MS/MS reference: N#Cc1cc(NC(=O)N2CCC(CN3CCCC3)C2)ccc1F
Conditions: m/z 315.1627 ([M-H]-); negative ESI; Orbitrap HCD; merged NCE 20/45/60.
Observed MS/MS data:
ion 41.998: 8.5 CNO-
ion 113.014: 3.3 C7HN2-
ion 133.020: 3.9 C7H2FN2-
ion 135.036: 16.9 C7H4FN2-
ion 141.009: 3.0 C8HN2O-
ion 161.015: 84.6 C8H2FN2O-
ion 315.163: 100.0 C17H20FN4O-
